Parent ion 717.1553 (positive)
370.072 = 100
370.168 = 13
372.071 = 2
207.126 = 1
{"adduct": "[2M+Na]+", "formula": "C17H17NO5S", "instrument": "Bruker timsTOF Pro 2", "collision_energy": "40 eV", "ccs": "254.4"}
